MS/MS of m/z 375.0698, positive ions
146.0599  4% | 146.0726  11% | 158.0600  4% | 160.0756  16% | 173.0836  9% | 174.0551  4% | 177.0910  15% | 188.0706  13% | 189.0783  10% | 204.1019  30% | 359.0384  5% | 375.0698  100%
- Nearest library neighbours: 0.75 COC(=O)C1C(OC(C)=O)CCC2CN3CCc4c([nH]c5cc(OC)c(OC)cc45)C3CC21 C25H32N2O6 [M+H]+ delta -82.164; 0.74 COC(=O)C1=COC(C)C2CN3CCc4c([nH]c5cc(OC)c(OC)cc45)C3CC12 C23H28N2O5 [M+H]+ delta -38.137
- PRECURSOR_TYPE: [M+H]+
- what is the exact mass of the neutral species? 374.0630
- Which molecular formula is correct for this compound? C18H19BrN2O2
- Propose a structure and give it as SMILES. COc1cc2c(cc1OC)C(c1ccc(Br)cc1)=NNC(C)C2
- Instrument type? Orbitrap ID-X
- Collision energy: NCE 15/20/45/60 merged
